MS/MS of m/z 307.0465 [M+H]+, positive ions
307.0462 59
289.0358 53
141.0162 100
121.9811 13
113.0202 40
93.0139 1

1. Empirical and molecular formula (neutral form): C13H8F2N4OS
2. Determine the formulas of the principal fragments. 289.0358 C13H7F2N4S+; 121.9811 C4N3S+; 113.0202 C6H3F2+
3. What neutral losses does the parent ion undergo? H2O (water) to 289.0358
4. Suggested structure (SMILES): c1ccc(C(=O)Nc2nc3n(c2C#N)CCS3)c(F)c1F
5. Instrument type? Bruker timsTOF Pro 2
6. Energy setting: stepped 20/40/60 eV
7. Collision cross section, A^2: 166.6
